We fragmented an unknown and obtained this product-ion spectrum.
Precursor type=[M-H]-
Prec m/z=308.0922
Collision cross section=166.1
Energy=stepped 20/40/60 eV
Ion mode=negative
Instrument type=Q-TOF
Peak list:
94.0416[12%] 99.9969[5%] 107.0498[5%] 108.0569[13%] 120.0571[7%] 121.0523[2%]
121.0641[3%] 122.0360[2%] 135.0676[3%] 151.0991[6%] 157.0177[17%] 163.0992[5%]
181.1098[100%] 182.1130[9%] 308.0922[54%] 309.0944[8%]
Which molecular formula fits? C13H16ClN5O2
Assigned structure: CN(CC1OCCC1c1ncn[nH]1)C(=O)c1cc(Cl)c[nH]1
